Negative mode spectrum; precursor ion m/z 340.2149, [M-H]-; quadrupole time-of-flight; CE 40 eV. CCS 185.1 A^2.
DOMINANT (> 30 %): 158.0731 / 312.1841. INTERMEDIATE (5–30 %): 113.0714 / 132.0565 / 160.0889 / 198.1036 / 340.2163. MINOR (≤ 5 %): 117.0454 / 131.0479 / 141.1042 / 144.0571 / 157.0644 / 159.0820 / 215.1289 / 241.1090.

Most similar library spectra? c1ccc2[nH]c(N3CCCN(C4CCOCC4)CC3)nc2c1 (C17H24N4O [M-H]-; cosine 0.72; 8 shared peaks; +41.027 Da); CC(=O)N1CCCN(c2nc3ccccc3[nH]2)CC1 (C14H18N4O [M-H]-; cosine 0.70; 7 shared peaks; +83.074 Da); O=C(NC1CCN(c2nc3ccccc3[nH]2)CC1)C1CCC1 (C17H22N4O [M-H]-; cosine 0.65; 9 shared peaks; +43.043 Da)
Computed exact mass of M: 341.2216
Candidate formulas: C16H28FN5O2 (-1.5 ppm), C19H27N5O (+1.8 ppm), C19H35NS2 (+3.2 ppm), C15H33ClFN3O2 (-6.9 ppm), C19H32FNOS (+9.7 ppm); 18 CHNOPSFCl formulas within 10 ppm
Formula: C19H27N5O
Name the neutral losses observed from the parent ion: C2H4 (ethylene) to 312.1841
Functional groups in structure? amide; tertiary amine; benzene ring; imidazole
What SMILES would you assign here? C1(C(=O)N2CCCN(c3nc4ccccc4[nH]3)CC2)(N(C)C)CCC1
